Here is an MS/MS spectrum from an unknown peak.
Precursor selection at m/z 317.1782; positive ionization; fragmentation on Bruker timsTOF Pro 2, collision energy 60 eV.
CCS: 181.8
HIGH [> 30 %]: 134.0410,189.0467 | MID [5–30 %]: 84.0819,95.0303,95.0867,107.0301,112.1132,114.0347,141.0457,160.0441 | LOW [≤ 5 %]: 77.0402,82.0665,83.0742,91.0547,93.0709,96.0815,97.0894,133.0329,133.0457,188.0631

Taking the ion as [M+H]+, the neutral mass is 317.1782 - 1.0073 = 316.1709 Da.
Neutral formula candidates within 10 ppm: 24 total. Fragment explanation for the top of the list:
C17H21FN4O +3.1 ppm, 100%
C10H18F2N10 +8.0 ppm, 92%
C12H24N6O2S +8.8 ppm, 86%
Assigned: C17H21FN4O; ppm error +3.1; rings + double bonds 9.
Breaking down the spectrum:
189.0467 C10H6FN2O+, loss of C7H16N2
160.0441 C9H5FN2+, loss of C8H17N2O
112.1132 C7H14N+, loss of C10H8FN3O
95.0867 C7H11+, loss of C10H11FN4O
95.0303 C6H4F+, loss of C11H18N4O
84.0819 C5H10N+, loss of C12H12FN3O; tetrahydropyridinium (piperidine type)
Our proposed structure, CC(N)C1CCCCN1C(=O)c1ccn(-c2cccc(F)c2)n1, matches the formula C17H21FN4O.
